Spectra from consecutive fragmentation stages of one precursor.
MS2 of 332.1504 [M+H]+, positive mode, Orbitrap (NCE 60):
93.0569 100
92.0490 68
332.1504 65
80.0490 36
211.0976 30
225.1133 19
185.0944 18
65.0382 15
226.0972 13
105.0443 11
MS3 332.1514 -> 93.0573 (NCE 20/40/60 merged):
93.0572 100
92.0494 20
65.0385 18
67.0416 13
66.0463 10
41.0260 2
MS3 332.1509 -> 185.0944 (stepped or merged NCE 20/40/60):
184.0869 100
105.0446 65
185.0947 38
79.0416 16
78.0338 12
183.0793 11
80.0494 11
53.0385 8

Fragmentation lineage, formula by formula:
C19H18N5O+ -(C13H11N4O)-> C6H7N+
C19H18N5O+ -(C8H7N2O)-> C11H11N3+
{"formula": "C19H17N5O", "name": "4-METHYL-2-(PYRIDIN-3-YL)-8-[(PYRIDIN-4-YL)METHYL]-5H,6H,7H,8H-PYRIDO[2,3-D]PYRIMIDIN-7-ONE", "smiles": "Cc1nc(-c2cccnc2)nc2c1CCC(=O)N2Cc1ccncc1"}
